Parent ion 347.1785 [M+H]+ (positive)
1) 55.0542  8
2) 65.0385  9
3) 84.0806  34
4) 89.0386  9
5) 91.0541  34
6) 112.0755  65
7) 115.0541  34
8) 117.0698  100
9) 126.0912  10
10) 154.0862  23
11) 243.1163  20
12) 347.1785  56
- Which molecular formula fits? C19H26N2O2S
- Elemental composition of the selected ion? C19H27N2O2S+
- Proposed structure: CC(=O)N1CCC(C(=O)N2CCSC(c3ccccc3)CC2)CC1
- MS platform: Orbitrap ID-X, MSn scans merged into one pseudo-MS2
- Energy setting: merged NCE 20/30/40/60
